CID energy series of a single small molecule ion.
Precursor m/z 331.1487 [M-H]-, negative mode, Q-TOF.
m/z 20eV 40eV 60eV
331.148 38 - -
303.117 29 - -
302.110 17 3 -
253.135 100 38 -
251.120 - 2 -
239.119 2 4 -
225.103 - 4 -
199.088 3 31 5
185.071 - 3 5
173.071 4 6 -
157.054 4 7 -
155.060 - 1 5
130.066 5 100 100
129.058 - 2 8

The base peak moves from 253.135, C16H17N2O-, at the lowest energy to 130.066, C9H8N-, at the highest.
{"fragments": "303.117 C16H19N2O2S-; 302.110 C16H18N2O2S-; 253.135 C16H17N2O-; 199.088 C12H11N2O-; 130.066 C9H8N-", "formula": "C18H24N2O2S", "smiles": "CCS(=O)C1CCCC(NC(=O)c2c(C)[nH]c3ccccc23)C1"}
